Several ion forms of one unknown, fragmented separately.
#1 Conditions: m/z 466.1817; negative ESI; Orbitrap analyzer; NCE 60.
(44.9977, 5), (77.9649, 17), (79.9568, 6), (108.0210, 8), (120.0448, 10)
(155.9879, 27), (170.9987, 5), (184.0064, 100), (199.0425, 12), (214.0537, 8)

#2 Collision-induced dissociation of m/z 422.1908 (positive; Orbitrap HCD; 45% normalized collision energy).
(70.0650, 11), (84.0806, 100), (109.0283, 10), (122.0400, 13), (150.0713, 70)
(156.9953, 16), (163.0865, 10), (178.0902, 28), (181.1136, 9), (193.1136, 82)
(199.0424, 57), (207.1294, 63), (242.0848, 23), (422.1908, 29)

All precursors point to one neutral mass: 421.1835 from 466.1817 as [M+HCOO]-; 421.1835 from 422.1908 as [M+H]+.
- Which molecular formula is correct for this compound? C21H28FN3O3S
- Fragment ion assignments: from the [M+HCOO]- precursor, 214.0537 C9H12NO3S-, 199.0425 C9H11O3S-, 170.9987 C6H5NO3S-, 79.9568 O3S-, 77.9649 NO2S-
- Annotated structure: CCCOc1ccc(S(=O)(=O)NCCN2CCN(c3ccc(F)cc3)CC2)cc1
